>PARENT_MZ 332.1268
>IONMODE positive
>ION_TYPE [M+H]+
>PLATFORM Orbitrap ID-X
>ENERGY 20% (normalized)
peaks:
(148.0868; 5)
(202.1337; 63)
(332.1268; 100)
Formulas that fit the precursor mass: C16H18ClN5O (-1.4 ppm), C15H22ClNO5 (+2.6 ppm), C13H24ClF2NO2S (+3.3 ppm), C19H19F2NS (-3.3 ppm); 31 CHNOPSFCl formulas within 5 ppm
Top-ranked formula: C16H18ClN5O
Write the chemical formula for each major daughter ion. 202.1337 C12H16N3+, 148.0868 C8H10N3+
Give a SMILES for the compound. Clc1cnc(OC2CCN(c3ccnc(C4CC4)n3)CC2)nc1
